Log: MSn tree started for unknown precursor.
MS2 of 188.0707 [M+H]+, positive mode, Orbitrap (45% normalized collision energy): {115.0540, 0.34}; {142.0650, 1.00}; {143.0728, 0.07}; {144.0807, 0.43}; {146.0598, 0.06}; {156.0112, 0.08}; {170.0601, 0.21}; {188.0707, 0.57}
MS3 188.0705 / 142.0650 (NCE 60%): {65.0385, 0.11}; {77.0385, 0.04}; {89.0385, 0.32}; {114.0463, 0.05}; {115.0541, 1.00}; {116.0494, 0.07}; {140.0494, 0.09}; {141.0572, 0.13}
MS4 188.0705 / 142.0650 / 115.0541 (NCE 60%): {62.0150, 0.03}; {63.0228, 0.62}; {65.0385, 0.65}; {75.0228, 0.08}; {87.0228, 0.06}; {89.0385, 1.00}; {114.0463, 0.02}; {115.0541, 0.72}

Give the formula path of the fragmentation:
C11H10NO2+, minus CH2O2 gives C10H8N+, minus CHN gives C9H7+
What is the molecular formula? C11H9NO2
Identify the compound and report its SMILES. Cc1nc2ccccc2cc1C(=O)O
Proposed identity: 2-Methylquinoline-3-carboxylic acid
